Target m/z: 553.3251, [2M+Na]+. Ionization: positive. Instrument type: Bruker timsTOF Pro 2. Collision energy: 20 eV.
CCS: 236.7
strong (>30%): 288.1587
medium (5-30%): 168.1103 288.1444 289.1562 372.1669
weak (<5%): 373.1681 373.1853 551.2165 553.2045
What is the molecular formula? C15H23NO3
Precursor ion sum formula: C30H46N2NaO6+
Any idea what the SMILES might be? CC(C)=CC1C(C(=O)NC2CC(C(=O)O)C2)C1(C)C
